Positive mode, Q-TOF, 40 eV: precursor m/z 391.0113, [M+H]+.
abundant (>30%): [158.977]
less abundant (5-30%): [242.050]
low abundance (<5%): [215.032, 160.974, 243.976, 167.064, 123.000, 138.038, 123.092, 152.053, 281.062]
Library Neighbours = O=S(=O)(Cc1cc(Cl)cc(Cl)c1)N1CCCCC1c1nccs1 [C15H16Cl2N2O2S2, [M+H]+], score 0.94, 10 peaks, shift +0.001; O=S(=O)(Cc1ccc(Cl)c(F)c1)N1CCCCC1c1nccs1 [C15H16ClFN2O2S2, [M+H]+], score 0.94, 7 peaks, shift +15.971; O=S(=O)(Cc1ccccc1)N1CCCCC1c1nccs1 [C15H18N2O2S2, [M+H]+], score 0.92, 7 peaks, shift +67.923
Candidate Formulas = C17H11Cl2F3O3 (+0.7 ppm), C15H16Cl2N2O2S2 (+2.6 ppm), C21H8ClFN2OS (+2.7 ppm), C20H8Cl2N4O (-9.0 ppm), C26H8Cl2 (+9.5 ppm); 234 CHNOPSFCl formulas within 10 ppm
Formula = C15H16Cl2N2O2S2
Fragments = 158.977 C7H5Cl2+
Groups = sulfonamide; benzene ring; piperidine; thiazole; aryl chloride
Smiles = c1(Cl)cccc(Cl)c1CS(=O)(=O)N1CCCCC1c1nccs1
Name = 1-[(2,6-dichlorophenyl)methanesulfonyl]-2-(1,3-thiazol-2-yl)piperidine
